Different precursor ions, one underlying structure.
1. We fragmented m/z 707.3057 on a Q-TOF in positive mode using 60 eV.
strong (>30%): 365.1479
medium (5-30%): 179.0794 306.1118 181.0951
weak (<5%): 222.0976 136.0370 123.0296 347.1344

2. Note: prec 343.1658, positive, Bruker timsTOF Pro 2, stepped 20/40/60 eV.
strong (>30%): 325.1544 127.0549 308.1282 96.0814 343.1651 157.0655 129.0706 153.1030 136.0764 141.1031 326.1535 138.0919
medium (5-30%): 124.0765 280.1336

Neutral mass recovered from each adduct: 342.1582 from 707.3057 as [2M+Na]+, 342.1585 from 343.1658 as [M+H]+.
1. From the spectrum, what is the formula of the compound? C19H22N2O4
2. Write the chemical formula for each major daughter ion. from the [M+H]+ precursor, 325.1544 C19H21N2O3+, 308.1282 C19H18NO3+, 157.0655 C11H9O+, 127.0549 C10H7+, 96.0814 C6H10N+
3. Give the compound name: 2-{3-hydroxy-1-[2-(naphthalen-2-yloxy)acetyl]piperidin-3-yl}acetamide
4. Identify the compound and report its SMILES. NC(=O)CC1(O)CCCN(C(=O)COc2ccc3ccccc3c2)C1
